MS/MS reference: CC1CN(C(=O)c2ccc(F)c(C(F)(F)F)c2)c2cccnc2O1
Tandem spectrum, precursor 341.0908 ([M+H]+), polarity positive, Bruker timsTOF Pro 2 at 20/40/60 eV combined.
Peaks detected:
30-100% at m/z 191.0125	163.0170 [C7H3F4+]	341.0914 [C16H13F4N2O2+].
Ion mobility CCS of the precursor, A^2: 174.0
